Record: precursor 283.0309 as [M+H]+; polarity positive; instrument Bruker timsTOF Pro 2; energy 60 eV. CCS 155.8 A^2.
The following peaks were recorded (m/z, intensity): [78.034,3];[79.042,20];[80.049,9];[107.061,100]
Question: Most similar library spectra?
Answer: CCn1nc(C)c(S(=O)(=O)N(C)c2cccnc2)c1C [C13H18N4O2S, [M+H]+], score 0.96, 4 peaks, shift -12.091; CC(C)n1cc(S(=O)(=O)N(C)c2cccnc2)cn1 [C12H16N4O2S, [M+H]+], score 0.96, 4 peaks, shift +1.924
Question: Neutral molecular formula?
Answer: C12H11ClN2O2S
Question: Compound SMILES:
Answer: CN(c1cccnc1)S(=O)(=O)c1ccccc1Cl
Question: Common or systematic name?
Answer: 2-chloro-N-methyl-N-(pyridin-3-yl)benzene-1-sulfonamide
